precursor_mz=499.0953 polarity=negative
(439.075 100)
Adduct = [M+HCOO]-
Neutral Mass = 454.0981
Formula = C18H22N4O6S2
Smiles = c1(C)cc(C)n(S(=O)(=O)c2cc(S(=O)(=O)n3nc(C)cc3C)c(OC)cc2OC)n1
Instrument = Bruker timsTOF Pro 2
Collision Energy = 20 eV
Ccs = 287.5
